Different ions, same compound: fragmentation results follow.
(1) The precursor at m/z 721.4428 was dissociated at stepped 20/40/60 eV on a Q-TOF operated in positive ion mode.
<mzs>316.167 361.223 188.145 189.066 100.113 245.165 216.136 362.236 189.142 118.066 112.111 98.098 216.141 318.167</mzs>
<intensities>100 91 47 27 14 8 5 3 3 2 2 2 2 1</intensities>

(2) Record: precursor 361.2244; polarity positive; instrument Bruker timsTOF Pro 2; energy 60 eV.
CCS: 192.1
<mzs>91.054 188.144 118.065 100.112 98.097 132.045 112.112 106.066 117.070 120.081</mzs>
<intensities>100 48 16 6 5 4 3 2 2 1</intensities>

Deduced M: 360.2178 from 721.4428 as [2M+H]+; 360.2171 from 361.2244 as [M+H]+.
Which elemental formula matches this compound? C19H28N4O3. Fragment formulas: from the [2M+H]+ precursor, 361.223 C19H29N4O3+; 316.167 C17H22N3O3+; 189.066 C10H9N2O2+; 188.145 C13H18N+; 100.113 C6H14N+. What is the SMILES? CCNC(=O)NC(=O)CNC(C(=O)N1CCC(C)CC1)c1ccccc1. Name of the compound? 3-ethyl-1-(2-{[2-(4-methylpiperidin-1-yl)-2-oxo-1-phenylethyl]amino}acetyl)urea.
